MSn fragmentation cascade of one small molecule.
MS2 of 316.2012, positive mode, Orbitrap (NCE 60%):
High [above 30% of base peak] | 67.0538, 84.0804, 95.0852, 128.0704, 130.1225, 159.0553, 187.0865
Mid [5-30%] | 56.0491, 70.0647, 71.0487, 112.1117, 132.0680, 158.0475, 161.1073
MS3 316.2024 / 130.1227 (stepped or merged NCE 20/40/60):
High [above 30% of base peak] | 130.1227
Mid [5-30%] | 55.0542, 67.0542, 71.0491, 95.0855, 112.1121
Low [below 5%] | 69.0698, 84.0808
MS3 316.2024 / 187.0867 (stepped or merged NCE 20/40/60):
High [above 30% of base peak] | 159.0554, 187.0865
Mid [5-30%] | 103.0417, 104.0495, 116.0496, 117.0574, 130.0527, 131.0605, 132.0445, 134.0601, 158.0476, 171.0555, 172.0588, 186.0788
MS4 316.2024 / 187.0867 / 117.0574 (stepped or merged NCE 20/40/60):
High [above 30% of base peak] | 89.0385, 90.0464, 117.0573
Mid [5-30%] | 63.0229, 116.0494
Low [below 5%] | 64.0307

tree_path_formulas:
C18H26N3O2+, minus C11H10N2O gives C7H16NO+
C18H26N3O2+, minus C7H15NO gives C11H11N2O+, minus C3H4NO gives C8H7N+
ADDUCT: [M+H]+
FORMULA: C18H25N3O2
SMILES: C1CCCN(C(=O)Nc2cn(CC)c3ccccc23)C1CCO
